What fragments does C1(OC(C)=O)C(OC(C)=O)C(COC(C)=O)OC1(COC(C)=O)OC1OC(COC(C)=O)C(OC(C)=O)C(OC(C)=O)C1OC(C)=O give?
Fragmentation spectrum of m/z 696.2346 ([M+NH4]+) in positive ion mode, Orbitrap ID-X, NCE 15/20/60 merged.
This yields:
+++ >30%: [109.028; 127.039; 169.050; 211.060]
++ 5-30%: [53.038; 81.033; 97.028; 99.044; 271.082; 331.103]
+ <5%: [139.039]
